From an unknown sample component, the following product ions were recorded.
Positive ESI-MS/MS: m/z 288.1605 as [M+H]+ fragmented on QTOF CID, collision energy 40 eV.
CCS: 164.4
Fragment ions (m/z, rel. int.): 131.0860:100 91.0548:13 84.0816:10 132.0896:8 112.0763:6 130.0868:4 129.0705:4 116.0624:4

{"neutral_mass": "287.1521", "precursor_ion": "C17H22NO3+", "fragments": "131.0860 C10H11+; 130.0868 C6H12NO2+; 112.0763 C6H10NO+; 91.0548 C7H7+; 84.0816 C5H10N+", "diagnostic_ions": "91.0548 = benzyl/tropylium", "formula": "C17H21NO3", "rdbe": "8", "groups": "carboxylic acid, amide, benzene ring, pyrrolidine", "smiles": "CC1(C(=O)O)CCN(C(=O)C2CCCc3ccccc32)C1", "name": "3-methyl-1-(1,2,3,4-tetrahydronaphthalene-1-carbonyl)pyrrolidine-3-carboxylic acid"}
